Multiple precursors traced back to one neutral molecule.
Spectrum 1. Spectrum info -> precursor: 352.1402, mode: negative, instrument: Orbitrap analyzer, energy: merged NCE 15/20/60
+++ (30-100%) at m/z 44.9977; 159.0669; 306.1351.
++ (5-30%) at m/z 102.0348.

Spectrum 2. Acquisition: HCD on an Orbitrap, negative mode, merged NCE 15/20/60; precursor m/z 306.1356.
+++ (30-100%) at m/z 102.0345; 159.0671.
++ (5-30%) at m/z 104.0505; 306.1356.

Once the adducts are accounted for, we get 307.1420 from 352.1402 as [M+HCOO]-; 307.1429 from 306.1356 as [M-H]-.
Give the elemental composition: C17H17N5O
Assign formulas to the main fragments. from the [M+HCOO]- precursor, 306.1351 C17H16N5O-; 159.0669 C8H7N4-; 102.0348 C7H4N-
Canonical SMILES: CC(NC(=O)Cn1nnc(-c2ccccc2)n1)c1ccccc1
